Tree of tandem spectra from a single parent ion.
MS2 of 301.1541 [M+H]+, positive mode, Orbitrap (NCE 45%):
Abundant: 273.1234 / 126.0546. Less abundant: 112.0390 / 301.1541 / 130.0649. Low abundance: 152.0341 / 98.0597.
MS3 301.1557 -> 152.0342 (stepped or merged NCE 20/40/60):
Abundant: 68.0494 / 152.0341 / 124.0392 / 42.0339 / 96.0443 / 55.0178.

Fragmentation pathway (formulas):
C17H21N2O3+ -(C10H15N)-> C7H6NO3+
1. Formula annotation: C17H20N2O3
2. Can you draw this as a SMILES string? c1cccc(CC)c1NC(=O)c1cc(=O)c(OCC)cn1C
